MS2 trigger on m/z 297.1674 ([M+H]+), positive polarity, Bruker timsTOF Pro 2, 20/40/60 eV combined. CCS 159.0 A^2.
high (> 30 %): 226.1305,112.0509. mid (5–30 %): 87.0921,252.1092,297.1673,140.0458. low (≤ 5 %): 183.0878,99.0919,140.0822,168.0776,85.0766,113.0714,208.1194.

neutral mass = 296.1597
precursor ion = C12H21N6O3+
fragments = 252.1092 C10H14N5O3+; 226.1305 C9H16N5O2+; 140.0458 C5H6N3O2+; 112.0509 C4H6N3O+; 87.0921 C4H11N2+
neutral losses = C2H7N (dimethylamine or ethylamine) to 252.1092
formula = C12H20N6O3
rdbe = 6
groups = amide, urea, piperazine
smiles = CCNC(=O)N1CCN(C(=O)Cn2ncn(C)c2=O)CC1
